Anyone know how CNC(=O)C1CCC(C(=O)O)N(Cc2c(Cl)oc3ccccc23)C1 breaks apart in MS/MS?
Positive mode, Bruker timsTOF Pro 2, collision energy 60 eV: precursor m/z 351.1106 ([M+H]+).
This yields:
strong (>30%): 101.0393 [C8H5+] 102.0472 [C8H6+] 137.0160 [C8H6Cl+] 165.0111 [C9H6ClO+]
weak (<5%): 75.0241 82.0658 [C5H8N+] 91.0553 [C7H7+] 129.0453
CCS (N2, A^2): 176.2
